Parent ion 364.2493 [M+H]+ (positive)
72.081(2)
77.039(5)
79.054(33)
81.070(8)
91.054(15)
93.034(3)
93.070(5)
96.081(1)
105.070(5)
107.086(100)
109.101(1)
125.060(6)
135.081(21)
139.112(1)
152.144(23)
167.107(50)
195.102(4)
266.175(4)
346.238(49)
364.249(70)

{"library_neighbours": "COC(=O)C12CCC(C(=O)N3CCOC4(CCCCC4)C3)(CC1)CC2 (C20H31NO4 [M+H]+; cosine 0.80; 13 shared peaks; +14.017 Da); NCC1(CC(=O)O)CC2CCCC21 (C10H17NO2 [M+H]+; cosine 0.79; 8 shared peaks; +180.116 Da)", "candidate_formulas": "C18H34FNO5 (-0.2 ppm), C21H33NO4 (+2.9 ppm), C16H34ClN5O2 (+5.3 ppm); 18 CHNOPSFCl formulas within 10 ppm", "formula": "C21H33NO4", "groups": "ester; amide; methoxy; morpholine", "smiles": "COC(=O)C12CCC(C(=O)N3CC(C)(C)OC4(CCCC4)C3)(CC1)CC2", "instrument": "Bruker timsTOF Pro 2", "collision_energy": "20/40/60 eV combined", "ccs": "190.9"}
